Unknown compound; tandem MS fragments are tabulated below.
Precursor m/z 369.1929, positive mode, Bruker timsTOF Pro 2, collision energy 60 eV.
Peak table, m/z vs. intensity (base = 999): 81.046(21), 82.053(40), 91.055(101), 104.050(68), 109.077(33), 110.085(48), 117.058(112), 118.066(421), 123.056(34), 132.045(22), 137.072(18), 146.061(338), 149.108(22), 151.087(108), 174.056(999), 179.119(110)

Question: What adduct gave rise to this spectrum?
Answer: [M+H]+
Question: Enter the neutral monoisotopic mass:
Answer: 368.1848
Question: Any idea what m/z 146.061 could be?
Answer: C9H8NO+
Question: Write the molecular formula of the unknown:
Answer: C20H24N4O3
Question: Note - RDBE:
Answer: 11
Question: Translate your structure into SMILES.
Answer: CCn1ccnc1C1OCCCC1NC(=O)c1ccc2c(c1)CCC(=O)N2
Question: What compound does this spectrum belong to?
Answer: N-[(2S,3S)-2-(1-ethyl-1H-imidazol-2-yl)oxan-3-yl]-2-oxo-1,2,3,4-tetrahydroquinoline-6-carboxamide
